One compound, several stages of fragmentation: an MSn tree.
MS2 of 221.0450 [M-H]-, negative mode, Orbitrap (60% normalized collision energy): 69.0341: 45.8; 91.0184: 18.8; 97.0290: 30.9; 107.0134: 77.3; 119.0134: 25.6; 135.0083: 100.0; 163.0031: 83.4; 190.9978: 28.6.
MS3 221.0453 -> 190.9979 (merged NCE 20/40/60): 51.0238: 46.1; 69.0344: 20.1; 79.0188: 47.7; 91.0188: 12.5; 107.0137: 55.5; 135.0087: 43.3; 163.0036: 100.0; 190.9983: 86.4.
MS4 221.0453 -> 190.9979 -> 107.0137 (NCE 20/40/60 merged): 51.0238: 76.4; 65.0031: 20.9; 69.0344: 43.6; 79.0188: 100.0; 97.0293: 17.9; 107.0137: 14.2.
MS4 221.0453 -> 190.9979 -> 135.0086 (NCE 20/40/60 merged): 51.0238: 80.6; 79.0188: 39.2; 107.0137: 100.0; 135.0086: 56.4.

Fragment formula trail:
C11H9O5- -(C2H6)-> C9H3O5- -(C2O2)-> C7H3O3-
Q: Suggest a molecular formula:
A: C11H10O5
Q: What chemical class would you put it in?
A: Phenylpropanoids and polyketides > Coumarins and derivatives > Hydroxycoumarins
Q: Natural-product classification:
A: Shikimates and Phenylpropanoids > Coumarins > Simple coumarins
Q: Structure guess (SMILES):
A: COc1cc2ccc(=O)oc2c(OC)c1O
Q: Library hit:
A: Isofraxidin
